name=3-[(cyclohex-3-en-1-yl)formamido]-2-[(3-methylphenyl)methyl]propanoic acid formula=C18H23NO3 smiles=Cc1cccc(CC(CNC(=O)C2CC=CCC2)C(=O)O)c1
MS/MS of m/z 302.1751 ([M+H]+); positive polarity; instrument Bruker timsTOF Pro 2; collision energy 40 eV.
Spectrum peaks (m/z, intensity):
- 5–30 %: 77.0389 [C6H5+], 79.0548 [C6H7+], 83.0861 [C6H11+], 91.0547 [C7H7+], 105.0704 [C8H9+], 115.0550 [C9H7+], 116.0624 [C9H8+], 119.0859 [C9H11+], 126.0912 [C7H12NO+], 129.0705 [C10H9+]
- > 30 %: 81.0704 [C6H9+], 131.0860 [C10H11+], 147.0808 [C10H11O+], 159.0810 [C11H11O+]
